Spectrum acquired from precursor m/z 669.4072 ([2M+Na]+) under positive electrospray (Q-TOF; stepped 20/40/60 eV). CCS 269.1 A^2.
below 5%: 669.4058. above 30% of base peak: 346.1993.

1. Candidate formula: C18H29NO4
2. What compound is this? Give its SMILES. CC1(C)CCC(=CC(=O)NCC(C(=O)O)C2CCOCC2)CC1
3. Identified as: 3-[2-(4,4-dimethylcyclohexylidene)acetamido]-2-(oxan-4-yl)propanoic acid
